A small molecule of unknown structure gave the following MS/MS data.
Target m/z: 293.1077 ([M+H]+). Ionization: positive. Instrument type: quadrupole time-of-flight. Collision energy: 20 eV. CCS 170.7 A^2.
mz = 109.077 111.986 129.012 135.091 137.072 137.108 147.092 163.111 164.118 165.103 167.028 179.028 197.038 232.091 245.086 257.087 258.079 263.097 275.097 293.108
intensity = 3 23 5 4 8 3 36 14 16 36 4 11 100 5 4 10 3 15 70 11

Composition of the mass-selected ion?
C13H17N4O2S+
Can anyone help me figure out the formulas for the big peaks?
275.097 C13H15N4OS+, 263.097 C12H15N4OS+, 197.038 C8H9N2O2S+, 179.028 C8H7N2OS+, 165.103 C9H13N2O+, 164.118 C9H14N3+, 147.092 C9H11N2+, 111.986 C4H2NOS+
Assigned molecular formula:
C13H16N4O2S
Structure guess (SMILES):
CCn1cc(C2OCCC2NC(=O)c2cscn2)cn1
